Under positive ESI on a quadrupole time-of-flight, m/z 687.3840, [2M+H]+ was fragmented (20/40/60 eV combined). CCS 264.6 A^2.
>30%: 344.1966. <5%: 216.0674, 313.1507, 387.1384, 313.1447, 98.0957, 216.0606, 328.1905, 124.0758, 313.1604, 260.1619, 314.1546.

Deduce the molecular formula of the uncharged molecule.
C19H25N3O3
What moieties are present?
amide; methoxy; secondary amine; benzene ring; piperidine
Identify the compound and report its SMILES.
C(NC)C1CCCN(C(=O)c2nc(-c3ccc(OC)cc3)oc2C)C1
